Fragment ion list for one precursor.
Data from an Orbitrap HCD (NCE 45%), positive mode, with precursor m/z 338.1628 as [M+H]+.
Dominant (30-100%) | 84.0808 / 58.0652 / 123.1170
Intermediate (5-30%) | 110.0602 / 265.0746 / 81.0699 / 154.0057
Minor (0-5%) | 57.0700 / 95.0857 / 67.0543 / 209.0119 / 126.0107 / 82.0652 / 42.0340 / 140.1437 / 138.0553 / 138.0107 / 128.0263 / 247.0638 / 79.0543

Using [M+H]+, the arithmetic 338.1628 - 1.0073 gives 337.1555 Da for M.
Accurate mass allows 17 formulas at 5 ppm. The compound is C17H24ClN3O2 (-0.5 ppm, 7 rings plus double bonds).
The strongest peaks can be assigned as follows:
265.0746 C13H14ClN2O2+, loss of C4H11N
123.1170 C9H15+, loss of C8H10ClN3O2
110.0602 C6H8NO+, loss of C11H17ClN2O
84.0808 C5H10N+, loss of C12H15ClN2O2; tetrahydropyridinium (piperidine type)
58.0652 C3H8N+, loss of C14H17ClN2O2
Chemical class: Organic acids and derivatives > Carboxylic acids and derivatives > Amino acids, peptides, and analogues
Confirmed: CC1(C)CC(NC(=O)C(=O)Nc2ccc(Cl)cc2)CC(C)(C)N1 (C17H24ClN3O2).
